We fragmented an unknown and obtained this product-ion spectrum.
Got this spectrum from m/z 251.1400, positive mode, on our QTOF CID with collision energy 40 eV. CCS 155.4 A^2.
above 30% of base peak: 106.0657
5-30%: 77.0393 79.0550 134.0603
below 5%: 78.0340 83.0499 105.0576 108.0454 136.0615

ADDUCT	[M+H]+
NEUTRAL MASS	250.1317
PRECURSOR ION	C13H19N2O3+
FRAGMENTS	134.0603 C8H8NO+; 106.0657 C7H8N+; 83.0499 C5H7O+; 77.0393 C6H5+
FORMULA	C13H18N2O3
RDBE	6
GROUPS	amide; alcohol
SMILES	OC1(CNC(=O)c2[nH]ccc2C2CC2)CCOC1
